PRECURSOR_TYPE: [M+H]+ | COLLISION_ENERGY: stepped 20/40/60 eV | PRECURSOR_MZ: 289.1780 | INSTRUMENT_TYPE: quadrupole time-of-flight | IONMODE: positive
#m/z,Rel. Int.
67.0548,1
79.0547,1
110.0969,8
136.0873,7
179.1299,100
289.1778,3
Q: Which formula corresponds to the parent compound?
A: C14H20N6O
Q: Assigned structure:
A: c1ncn(CC2CCCN(Cc3nc(C4CC4)no3)C2)n1
